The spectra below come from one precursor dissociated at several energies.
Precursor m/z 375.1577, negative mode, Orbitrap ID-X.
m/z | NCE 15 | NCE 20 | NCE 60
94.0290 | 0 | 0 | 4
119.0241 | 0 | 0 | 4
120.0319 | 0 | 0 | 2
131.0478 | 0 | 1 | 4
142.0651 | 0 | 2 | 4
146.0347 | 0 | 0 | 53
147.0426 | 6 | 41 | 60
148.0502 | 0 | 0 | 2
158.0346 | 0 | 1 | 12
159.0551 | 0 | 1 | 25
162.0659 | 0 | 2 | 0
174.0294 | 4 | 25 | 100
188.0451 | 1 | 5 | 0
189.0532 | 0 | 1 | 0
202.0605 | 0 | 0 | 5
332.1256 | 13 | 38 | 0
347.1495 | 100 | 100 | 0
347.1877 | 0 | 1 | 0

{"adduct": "[M-H]-", "fragments": "159.0551 C7H5N5-", "formula": "C20H20N6O2", "smiles": "COc1ccc(NC(=O)CCCc2c[nH]c3ccccc23)cc1-n1cnnn1"}
